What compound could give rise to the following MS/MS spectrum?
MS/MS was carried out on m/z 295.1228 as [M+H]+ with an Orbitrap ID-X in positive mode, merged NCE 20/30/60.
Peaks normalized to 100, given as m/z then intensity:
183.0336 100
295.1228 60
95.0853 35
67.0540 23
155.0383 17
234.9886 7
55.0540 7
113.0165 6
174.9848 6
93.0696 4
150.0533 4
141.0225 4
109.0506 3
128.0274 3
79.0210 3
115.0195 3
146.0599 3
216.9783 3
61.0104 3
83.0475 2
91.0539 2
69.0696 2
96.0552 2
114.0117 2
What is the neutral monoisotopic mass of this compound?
294.1150
For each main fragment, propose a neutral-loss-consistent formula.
183.0336 C6H7N4OS+; 155.0383 C5H7N4S+; 95.0853 C7H11+; 67.0540 C5H7+; 55.0540 C4H7+
Deduce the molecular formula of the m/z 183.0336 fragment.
C6H7N4OS+
Which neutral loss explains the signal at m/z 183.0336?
C7H12O
Proposed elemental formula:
C13H18N4O2S
Structure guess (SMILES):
N1C(=O)CSc2nc(NC3CCC(O)C(C)C3)ncc21
